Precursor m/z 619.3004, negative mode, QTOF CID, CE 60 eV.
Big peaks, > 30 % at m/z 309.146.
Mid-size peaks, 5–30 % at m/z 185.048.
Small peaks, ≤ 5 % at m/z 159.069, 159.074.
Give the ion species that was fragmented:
[2M-H]-
What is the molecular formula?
C16H18N6O
Note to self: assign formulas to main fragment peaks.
309.146 C16H17N6O-; 185.048 C9H5N4O-; 159.069 C8H7N4-
Moieties:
amide; benzene ring; pyrazole
Output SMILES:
CC(C)(C)n1cc(C(=O)Nc2cccc(-c3nnc[nH]3)c2)cn1
Can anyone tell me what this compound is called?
1-tert-butyl-N-[3-(4H-1,2,4-triazol-3-yl)phenyl]-1H-pyrazole-4-carboxamide
